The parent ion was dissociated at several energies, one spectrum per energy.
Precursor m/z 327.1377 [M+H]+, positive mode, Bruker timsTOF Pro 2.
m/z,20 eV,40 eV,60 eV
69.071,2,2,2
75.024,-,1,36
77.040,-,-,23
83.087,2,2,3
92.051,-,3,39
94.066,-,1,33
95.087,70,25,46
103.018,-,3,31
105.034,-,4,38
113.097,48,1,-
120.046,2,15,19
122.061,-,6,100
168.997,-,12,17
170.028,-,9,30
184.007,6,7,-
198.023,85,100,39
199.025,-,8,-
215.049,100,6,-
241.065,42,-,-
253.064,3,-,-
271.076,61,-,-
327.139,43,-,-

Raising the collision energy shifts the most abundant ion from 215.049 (C8H11N2O3S+) to 122.061 (C7H8NO+).
FRAGMENTS: 271.076 C11H15N2O4S+; 241.065 C10H13N2O3S+; 215.049 C8H11N2O3S+; 198.023 C8H8NO3S+; 170.028 C7H8NO2S+; 168.997 C7H5O3S+; 122.061 C7H8NO+; 120.046 C7H6NO+
FORMULA: C15H22N2O4S
SMILES: CNS(=O)(=O)c1cccc(C(=O)NC2CCOC(C)(C)C2)c1
